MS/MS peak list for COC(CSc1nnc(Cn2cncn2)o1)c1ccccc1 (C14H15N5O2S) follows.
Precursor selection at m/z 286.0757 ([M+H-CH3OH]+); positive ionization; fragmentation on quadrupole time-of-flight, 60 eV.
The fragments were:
# ProductMz	intensity
91.055	100
77.039	17
135.027	11
128.063	10
103.055	9
134.019	6
115.055	6
127.055	4
89.039	3
117.058	3
102.047	3
90.047	3
65.040	2
82.040	2
